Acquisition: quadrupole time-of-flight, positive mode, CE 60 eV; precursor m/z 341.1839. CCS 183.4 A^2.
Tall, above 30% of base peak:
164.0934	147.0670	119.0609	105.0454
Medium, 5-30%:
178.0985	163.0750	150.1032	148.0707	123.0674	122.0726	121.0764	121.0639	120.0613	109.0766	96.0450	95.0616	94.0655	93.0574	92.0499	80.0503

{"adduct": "[M+H]+", "neutral_mass": "340.1760", "fragments": "164.0934 C7H10N5+, 147.0670 C7H7N4+, 121.0764 C7H9N2+, 119.0609 C7H7N2+, 105.0454 C6H5N2+, 96.0450 C5H6NO+, 95.0616 C5H7N2+, 80.0503 C5H6N+", "formula": "C16H20N8O", "smiles": "Cc1nc(NC2CC(=O)N(C)C2c2ccnn2C)c2cnn(C)c2n1"}
